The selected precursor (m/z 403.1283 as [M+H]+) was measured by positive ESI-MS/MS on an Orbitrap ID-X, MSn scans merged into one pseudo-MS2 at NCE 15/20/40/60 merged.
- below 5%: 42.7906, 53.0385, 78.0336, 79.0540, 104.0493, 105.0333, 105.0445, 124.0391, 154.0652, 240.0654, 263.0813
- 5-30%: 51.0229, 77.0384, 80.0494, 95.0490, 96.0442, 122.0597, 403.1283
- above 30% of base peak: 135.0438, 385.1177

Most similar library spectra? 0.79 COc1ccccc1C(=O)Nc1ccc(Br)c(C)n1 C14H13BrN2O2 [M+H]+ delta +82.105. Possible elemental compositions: C15H28ClO8P (0.0 ppm), C23H18N2O5 (-1.4 ppm), C9H20F5N6O4P (+1.6 ppm); 89 CHNOPSFCl formulas within 5 ppm. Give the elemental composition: C23H18N2O5. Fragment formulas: 385.1177 C23H17N2O4+, 135.0438 C8H7O2+, 77.0384 C6H5+. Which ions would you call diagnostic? 135.0438 = methylenedioxybenzyl or methoxybenzoyl, 77.0384 = phenyl. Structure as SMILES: c1(CN2C(=O)C(O)(CC(=O)c3ccccn3)c3ccccc32)ccc2c(c1)OCO2.
